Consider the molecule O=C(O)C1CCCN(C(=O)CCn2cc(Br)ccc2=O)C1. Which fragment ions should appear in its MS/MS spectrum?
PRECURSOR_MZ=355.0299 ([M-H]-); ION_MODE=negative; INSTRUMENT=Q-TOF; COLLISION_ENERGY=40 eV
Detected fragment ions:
S (> 30 %) | 171.940 [C5H3BrNO-]
M (5–30 %) | 78.918 [Br-], 138.092 [C8H12NO-], 182.083 [C9H12NO3-]
Ion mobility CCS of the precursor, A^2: 182.2
